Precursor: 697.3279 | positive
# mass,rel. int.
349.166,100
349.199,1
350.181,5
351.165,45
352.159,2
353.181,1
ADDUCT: [2M+H]+
FORMULA: C19H25ClN2O2
RDBE: 8
INSTRUMENT: Bruker timsTOF Pro 2
COLLISION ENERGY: 20 eV
CCS: 280.2
